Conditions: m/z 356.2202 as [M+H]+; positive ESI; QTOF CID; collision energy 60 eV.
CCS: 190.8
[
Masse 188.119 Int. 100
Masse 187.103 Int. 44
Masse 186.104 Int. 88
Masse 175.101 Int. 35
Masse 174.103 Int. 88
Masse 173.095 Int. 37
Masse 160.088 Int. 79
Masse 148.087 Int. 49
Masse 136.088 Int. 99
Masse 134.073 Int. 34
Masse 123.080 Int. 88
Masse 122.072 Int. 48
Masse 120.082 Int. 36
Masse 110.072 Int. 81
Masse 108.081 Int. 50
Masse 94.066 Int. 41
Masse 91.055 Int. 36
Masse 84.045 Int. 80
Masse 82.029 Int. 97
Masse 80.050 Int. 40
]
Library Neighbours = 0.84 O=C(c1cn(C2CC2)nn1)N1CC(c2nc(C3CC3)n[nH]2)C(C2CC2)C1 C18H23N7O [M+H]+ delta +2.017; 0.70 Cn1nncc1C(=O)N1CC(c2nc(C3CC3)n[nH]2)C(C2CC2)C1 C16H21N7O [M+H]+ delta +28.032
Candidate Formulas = C18H25N7O (+2.4 ppm), C18H33N3S2 (+3.8 ppm), C17H35ClFNOS (+4.9 ppm), C12H30ClN7O3 (+8.6 ppm); 32 CHNOPSFCl formulas within 10 ppm
Formula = C18H25N7O
Smiles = n1(CC)nnc(C)c1C(=O)N1CC(c2nc(C3CC3)n[nH]2)C(C2CC2)C1
